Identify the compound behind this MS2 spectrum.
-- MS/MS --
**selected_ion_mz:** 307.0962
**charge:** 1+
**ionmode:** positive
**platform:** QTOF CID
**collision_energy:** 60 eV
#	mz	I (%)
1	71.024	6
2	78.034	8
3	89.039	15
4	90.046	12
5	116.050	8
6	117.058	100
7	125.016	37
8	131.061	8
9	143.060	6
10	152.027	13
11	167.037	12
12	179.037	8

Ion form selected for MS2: [M+H]+
Anyone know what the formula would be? C14H15ClN4O2
What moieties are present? amide; benzene ring; aryl chloride
Please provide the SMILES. Cc1cc(Cl)ccc1-n1cnc(=O)n1CC(=O)NC1CC1
